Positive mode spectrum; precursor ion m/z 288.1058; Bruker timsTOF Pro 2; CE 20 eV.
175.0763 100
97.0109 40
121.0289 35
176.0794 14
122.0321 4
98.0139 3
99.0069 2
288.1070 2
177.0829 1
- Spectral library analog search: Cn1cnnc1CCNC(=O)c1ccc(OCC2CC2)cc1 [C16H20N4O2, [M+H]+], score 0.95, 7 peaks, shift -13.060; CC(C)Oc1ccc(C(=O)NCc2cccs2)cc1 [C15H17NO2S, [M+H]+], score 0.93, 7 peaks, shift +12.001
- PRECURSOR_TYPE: [M+H]+
- How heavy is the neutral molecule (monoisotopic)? 287.0980
- Formula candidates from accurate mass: C16H17NO2S (+1.8 ppm), C9H20ClFN3O2P (+6.8 ppm), C8H14ClN9O (-8.6 ppm); 31 CHNOPSFCl formulas within 10 ppm
- Formula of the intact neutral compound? C16H17NO2S
- Putative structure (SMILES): O=C(NCc1cccs1)c1ccc(OCC2CC2)cc1
